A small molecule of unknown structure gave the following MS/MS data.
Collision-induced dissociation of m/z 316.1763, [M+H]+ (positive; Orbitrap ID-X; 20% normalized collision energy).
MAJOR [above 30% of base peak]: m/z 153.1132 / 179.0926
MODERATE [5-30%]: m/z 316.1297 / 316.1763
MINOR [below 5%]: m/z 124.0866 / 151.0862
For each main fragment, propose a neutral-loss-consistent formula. 179.0926 C8H11N4O+, 153.1132 C7H13N4+, 151.0862 C8H11N2O+, 124.0866 C6H10N3+
m/z 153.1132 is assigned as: C7H13N4+
Neutral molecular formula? C16H21N5O2
Q: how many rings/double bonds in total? 9
Structure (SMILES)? COc1ccc(NC(=O)NCc2nccc(N(C)C)n2)c(C)c1
